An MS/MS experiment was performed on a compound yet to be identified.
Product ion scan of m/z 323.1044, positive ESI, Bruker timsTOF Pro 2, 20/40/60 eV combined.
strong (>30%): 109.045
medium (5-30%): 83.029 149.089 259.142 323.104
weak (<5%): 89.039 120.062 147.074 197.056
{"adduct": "[M+H]+", "precursor_ion": "C13H18F3N2O2S+", "formula": "C13H17F3N2O2S", "name": "1-(2,2-difluoroethyl)-4-[(3-fluorophenyl)methanesulfonyl]piperazine", "smiles": "O=S(=O)(Cc1cccc(F)c1)N1CCN(CC(F)F)CC1"}
